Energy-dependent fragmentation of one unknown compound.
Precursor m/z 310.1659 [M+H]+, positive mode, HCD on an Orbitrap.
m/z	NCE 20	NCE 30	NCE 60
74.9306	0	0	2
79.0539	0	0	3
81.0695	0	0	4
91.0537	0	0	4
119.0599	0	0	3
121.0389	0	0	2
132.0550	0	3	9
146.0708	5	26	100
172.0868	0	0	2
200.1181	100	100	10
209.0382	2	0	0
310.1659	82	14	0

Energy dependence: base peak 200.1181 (C12H14N3+) at low CE -> 146.0708 (C8H8N3+) at high CE.
{"fragments": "200.1181 C12H14N3+, 146.0708 C8H8N3+", "formula": "C17H19N5O", "smiles": "Cc1cnc(OCC2CCCN(c3ccc(C#N)cn3)C2)nc1"}
